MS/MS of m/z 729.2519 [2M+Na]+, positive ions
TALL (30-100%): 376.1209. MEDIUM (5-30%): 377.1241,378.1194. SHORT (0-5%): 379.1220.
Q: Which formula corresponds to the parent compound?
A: C18H19N5OS
Q: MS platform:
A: Bruker timsTOF Pro 2
Q: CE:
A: 40 eV
Q: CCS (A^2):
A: 263.4
